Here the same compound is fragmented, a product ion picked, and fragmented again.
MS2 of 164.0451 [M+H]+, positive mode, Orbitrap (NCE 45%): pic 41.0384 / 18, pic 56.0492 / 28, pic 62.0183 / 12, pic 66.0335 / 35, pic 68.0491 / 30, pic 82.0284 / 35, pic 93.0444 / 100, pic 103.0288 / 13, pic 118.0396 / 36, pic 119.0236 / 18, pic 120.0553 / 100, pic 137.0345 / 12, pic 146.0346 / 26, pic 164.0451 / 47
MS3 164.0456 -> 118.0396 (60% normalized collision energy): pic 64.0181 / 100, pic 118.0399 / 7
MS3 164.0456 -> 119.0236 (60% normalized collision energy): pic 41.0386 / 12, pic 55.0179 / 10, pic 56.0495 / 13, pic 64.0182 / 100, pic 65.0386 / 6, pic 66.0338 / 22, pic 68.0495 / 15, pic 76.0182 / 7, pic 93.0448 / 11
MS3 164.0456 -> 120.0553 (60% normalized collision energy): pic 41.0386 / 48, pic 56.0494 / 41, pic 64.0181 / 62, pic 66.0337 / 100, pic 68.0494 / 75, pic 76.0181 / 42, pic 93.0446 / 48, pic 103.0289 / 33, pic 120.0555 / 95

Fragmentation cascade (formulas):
C7H6N3O2+ -(CH2O2)-> C6H4N3+
C7H6N3O2+ -(CH3NO)-> C6H3N2O+
C7H6N3O2+ -(CO2)-> C6H6N3+
Proposed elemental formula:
C7H5N3O2
Name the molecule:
pyrrolo[2,1-f][1,2,4]triazine-7-carboxylic acid
Translate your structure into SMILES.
O=C(O)c1ccc2cncnn12
